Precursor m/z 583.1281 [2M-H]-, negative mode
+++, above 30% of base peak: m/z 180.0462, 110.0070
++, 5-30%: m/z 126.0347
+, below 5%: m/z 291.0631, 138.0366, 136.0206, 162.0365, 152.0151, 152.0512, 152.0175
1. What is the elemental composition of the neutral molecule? C14H13FN2O2S
2. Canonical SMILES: O=C(CCSc1ccccn1)Nc1cc(F)ccc1O
3. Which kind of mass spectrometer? Bruker timsTOF Pro 2
4. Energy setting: 20/40/60 eV combined
5. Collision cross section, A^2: 220.3
